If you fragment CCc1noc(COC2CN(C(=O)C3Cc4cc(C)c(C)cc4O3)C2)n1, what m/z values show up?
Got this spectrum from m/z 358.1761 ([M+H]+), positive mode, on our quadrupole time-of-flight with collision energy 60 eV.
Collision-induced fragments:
77.038 | 5; 81.045 | 18; 91.054 | 30; 103.054 | 6; 104.062 | 6;
117.070 | 7; 119.086 | 100; 147.081 | 17
